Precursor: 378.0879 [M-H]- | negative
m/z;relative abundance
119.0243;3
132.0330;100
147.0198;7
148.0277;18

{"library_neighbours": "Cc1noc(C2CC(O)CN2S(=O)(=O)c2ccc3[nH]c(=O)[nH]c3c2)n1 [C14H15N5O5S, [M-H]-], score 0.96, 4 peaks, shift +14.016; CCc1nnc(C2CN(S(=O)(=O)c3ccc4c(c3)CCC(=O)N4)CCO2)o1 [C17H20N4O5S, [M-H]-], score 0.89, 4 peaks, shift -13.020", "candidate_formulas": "C15H17N5O5S (+0.4 ppm), C15H18ClN7OS (-8.0 ppm), C12H27ClNO6PS (-8.8 ppm); 141 CHNOPSFCl formulas within 10 ppm", "formula": "C15H17N5O5S", "fragments": "147.0198 C7H3N2O2-, 119.0243 C6H3N2O-", "groups": "alcohol, sulfonamide, benzene ring, pyrrolidine, imidazole", "smiles": "o1nc(CC)nc1C1CC(O)CN1S(=O)(=O)c1ccc2[nH]c(=O)[nH]c2c1", "instrument": "Bruker timsTOF Pro 2", "collision_energy": "60 eV", "ccs": "180.3"}
